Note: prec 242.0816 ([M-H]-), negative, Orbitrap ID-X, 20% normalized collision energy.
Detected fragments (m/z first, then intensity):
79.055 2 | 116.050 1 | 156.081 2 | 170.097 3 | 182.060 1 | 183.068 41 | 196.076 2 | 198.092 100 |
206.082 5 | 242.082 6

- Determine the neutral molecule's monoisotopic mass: 243.0895
- What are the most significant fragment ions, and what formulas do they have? 198.092 C13H12NO-, 183.068 C12H9NO-, 170.097 C12H12N-
- What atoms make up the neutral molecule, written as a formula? C14H13NO3
- Functional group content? carboxylic acid; benzene ring; pyridine
- Write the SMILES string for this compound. c1(-n2c(C)c(C(=O)O)c(C)cc2=O)ccccc1
- Proposed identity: 2,4-dimethyl-6-oxo-1-phenyl-1,6-dihydropyridine-3-carboxylic acid
